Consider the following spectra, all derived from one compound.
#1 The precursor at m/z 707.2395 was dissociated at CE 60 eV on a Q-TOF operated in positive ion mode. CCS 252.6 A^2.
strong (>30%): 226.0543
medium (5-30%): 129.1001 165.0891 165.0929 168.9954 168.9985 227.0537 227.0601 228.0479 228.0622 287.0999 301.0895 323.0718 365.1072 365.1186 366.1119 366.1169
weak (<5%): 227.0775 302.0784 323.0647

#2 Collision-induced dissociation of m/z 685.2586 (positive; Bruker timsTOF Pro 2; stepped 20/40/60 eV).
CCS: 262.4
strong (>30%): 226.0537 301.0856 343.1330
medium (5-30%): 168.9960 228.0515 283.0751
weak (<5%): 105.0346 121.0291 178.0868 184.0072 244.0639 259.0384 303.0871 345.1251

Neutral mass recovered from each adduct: 342.1251 from 707.2395 as [2M+Na]+; 342.1257 from 685.2586 as [2M+H]+.
Based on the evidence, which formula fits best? C15H22N2O5S
Interpreted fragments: from the [2M+Na]+ precursor, 226.0543 C10H12NO3S+; 168.9954 C7H5O3S+
Proposed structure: CC(C)NS(=O)(=O)c1cccc(C(=O)NCC(=O)OC(C)C)c1
